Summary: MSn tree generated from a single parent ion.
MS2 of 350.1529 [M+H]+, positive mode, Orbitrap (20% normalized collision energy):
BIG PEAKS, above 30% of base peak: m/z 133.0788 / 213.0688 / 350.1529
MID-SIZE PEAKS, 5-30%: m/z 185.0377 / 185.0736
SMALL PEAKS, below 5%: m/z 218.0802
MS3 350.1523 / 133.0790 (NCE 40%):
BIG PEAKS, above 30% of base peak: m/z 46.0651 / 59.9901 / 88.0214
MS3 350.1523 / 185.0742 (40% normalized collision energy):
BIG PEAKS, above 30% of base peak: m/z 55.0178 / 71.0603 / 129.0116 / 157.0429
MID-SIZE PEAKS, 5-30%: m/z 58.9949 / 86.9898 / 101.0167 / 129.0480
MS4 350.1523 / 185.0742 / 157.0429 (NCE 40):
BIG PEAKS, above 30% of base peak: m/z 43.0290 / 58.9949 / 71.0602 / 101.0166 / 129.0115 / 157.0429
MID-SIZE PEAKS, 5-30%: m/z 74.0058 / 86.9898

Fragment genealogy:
C17H24N3O3S+, minus C12H11NO3 gives C5H13N2S+
C17H24N3O3S+, minus C9H11NO2 gives C8H13N2OS+, minus C2H4 gives C6H9N2OS+
FORMULA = C17H23N3O3S
SMILES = CCN=C1SC(C(=O)Nc2cccc(OCC)c2)CC(=O)N1CC
